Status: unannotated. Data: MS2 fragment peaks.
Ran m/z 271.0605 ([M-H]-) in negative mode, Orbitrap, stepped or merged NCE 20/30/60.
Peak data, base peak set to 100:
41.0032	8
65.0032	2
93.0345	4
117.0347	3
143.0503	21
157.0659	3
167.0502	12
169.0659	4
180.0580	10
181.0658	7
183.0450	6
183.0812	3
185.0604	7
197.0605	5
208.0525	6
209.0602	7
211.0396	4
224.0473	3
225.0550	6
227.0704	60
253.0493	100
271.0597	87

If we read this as [M-H]-, the neutral should be 271.0605 + 1.0073 = 272.0678 Da.
At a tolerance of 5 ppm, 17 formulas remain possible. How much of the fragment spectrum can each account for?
C10H13ClN4O3 +0.6 ppm, 99%
C9H13N4O4P +1.2 ppm, 99%
C15H12O5 -2.6 ppm, 100%
C7H14ClFN4O4 -3.6 ppm, 98%
Fragment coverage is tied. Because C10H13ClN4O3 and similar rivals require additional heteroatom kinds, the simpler C15H12O5 is chosen (-2.6 ppm; RDBE 10).
Main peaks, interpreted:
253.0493 C15H9O4-, loss of water (H2O)
227.0704 C14H11O3-, loss of carbon dioxide (CO2)
209.0602 C14H9O2-, loss of CH2O3
180.0580 C13H8O-, loss of C2H3O4
41.0032 C2HO-, loss of C13H10O4
Q: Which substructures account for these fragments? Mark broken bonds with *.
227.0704 *c1c(O)cc(O)cc1CC(*)c1ccc(O)cc1
Predicted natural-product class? Shikimates and Phenylpropanoids; Coumarins
Family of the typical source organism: Hydrangeaceae
Output: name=(3R)-6,8-dihydroxy-3-(4-hydroxyphenyl)-3,4-dihydroisochromen-1-one; formula=C15H12O5; smiles=c1(O)ccc(C2Cc3cc(O)cc(O)c3C(=O)O2)cc1
Can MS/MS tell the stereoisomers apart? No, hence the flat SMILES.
